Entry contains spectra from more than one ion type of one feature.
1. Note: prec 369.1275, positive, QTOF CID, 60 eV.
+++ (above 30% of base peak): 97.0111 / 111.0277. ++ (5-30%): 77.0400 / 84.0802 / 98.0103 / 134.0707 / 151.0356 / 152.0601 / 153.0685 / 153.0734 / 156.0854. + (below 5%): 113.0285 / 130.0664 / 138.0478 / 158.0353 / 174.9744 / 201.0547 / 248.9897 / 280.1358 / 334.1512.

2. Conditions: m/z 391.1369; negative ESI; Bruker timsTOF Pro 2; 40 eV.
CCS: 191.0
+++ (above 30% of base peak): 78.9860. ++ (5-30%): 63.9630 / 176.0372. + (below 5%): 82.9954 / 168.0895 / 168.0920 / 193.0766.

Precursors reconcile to 346.1383 from 369.1275 as [M+Na]+; 346.1387 from 391.1369 as [M+HCOO]-.
{"formula": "C15H26N2O3S2", "fragments": "from the [M+HCOO]- precursor, 176.0372 C6H10NO3S-, 78.9860 CH3O2S-, 63.9630 O2S-", "smiles": "CC(CCS(C)(=O)=O)NC(=O)NC(c1cccs1)C(C)(C)C"}
